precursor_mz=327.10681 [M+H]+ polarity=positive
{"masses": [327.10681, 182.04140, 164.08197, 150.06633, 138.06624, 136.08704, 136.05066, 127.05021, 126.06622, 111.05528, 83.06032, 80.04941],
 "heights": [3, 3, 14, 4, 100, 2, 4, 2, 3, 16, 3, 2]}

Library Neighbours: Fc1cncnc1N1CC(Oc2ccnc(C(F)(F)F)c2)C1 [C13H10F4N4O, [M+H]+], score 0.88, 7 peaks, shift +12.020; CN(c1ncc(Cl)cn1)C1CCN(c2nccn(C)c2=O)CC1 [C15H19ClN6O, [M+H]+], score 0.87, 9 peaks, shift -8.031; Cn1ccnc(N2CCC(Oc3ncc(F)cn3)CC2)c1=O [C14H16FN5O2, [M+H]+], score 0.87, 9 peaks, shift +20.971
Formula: C14H13F3N4O2
Precursor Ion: C14H14F3N4O2+
Smiles: Cn1ccnc(N2CC(Oc3ccnc(C(F)(F)F)c3)C2)c1=O
Instrument: Orbitrap ID-X
Collision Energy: NCE 45%
